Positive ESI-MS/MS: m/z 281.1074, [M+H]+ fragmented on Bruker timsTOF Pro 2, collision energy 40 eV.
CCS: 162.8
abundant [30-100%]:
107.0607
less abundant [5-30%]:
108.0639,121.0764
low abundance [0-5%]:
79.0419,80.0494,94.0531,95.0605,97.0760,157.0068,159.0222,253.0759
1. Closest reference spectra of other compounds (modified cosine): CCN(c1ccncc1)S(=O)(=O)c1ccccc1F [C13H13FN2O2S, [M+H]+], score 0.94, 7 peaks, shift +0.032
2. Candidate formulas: C10H10F2N8 (+1.7 ppm), C12H16N4O2S (+2.6 ppm), C10H21N2O3PS (-3.3 ppm), C7H16F4N4OS (+7.2 ppm); 29 CHNOPSFCl formulas within 10 ppm
3. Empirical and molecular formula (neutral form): C12H16N4O2S
4. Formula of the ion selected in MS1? C12H17N4O2S+
5. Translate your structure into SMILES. CCN(c1ccncc1)S(=O)(=O)c1cn(C)c(C)n1
6. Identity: N-ethyl-1,2-dimethyl-N-(pyridin-4-yl)-1H-imidazole-4-sulfonamide
